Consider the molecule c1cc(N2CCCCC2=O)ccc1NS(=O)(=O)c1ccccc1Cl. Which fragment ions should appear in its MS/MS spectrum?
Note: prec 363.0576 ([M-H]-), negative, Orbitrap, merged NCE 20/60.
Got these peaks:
105.046 ... 3 / 174.962 ... 3 /
180.069 ... 10 / 188.095 ... 13 /
189.103 ... 13 / 244.031 ... 4 /
299.095 ... 4 / 363.057 ... 100
